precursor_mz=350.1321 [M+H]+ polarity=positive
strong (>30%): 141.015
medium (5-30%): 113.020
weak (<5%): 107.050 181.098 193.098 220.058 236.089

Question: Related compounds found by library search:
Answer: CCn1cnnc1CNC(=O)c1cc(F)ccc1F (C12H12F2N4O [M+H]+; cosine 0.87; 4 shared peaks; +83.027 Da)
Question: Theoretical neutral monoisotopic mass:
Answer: 349.1238
Question: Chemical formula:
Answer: C17H17F2N3O3
Question: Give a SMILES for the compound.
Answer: COCc1nnc(C23CCC2CCN3C(=O)c2ccc(F)cc2F)o1
Question: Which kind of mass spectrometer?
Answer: Bruker timsTOF Pro 2
Question: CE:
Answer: 40 eV
Question: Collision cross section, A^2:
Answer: 178.0
